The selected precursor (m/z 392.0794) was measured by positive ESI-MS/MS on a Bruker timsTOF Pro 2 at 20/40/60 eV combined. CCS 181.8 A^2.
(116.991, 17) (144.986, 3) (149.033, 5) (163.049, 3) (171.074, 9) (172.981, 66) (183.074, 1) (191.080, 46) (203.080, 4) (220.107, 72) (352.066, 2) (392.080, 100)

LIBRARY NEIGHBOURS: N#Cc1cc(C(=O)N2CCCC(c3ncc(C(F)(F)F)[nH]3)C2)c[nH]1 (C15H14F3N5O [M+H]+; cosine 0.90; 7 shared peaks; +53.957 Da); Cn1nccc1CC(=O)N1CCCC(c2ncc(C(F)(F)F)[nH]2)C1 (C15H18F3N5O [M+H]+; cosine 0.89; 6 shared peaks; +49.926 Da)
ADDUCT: [M+H]+
CANDIDATE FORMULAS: C16H14ClF4N3O2 (+2.7 ppm), C11H19F6NO3S2 (+2.7 ppm), C14H11ClFN9O2 (+3.3 ppm); 173 CHNOPSFCl formulas within 10 ppm
FORMULA: C16H14ClF4N3O2
FRAGMENTS: 172.981 C7H3ClFO2+
SMILES: O=C(c1cc(F)cc(Cl)c1O)N1CCCC(c2ncc(C(F)(F)F)[nH]2)C1
